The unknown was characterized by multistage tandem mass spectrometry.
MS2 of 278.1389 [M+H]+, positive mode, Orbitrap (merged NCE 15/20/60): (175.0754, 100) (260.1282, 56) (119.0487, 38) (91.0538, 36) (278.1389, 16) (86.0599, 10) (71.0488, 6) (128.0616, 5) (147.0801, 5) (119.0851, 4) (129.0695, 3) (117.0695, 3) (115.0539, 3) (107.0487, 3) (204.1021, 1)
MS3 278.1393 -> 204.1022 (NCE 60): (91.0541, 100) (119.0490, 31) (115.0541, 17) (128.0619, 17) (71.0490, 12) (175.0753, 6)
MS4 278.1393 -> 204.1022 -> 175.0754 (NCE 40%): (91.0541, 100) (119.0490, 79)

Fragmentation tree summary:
C15H20NO4+ -(C3H6O2)-> C12H14NO2+ -(CH3N)-> C11H11O2+
Formula:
C15H19NO4
Resolved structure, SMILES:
c1(C(=O)NCC(C)C(=O)O)cccc(C2CCOC2)c1
